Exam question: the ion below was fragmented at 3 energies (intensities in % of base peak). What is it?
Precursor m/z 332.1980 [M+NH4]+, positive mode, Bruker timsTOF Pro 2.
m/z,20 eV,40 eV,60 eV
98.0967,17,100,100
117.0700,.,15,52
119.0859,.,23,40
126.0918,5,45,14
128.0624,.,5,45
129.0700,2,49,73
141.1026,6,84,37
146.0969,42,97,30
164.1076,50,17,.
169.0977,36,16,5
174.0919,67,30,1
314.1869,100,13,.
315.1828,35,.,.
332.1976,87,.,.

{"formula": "C18H22N2O3", "smiles": "N1(C(=O)c2ccc(OC)c(C3CC3)c2)CCCC2C(=O)NCC21"}
